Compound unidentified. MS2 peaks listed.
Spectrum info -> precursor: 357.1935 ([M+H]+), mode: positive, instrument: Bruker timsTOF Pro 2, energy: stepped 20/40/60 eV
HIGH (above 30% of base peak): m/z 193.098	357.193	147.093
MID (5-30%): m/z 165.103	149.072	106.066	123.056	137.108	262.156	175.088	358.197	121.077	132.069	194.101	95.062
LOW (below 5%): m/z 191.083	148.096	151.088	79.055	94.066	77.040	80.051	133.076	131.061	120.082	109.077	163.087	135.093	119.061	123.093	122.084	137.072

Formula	C19H24N4O3
Name	2-({1-[1-methyl-3-(oxan-4-yl)-1H-pyrazole-4-carbonyl]pyrrolidin-3-yl}oxy)pyridine
Smiles	c1cccnc1OC1CCN(C(=O)c2cn(C)nc2C2CCOCC2)C1
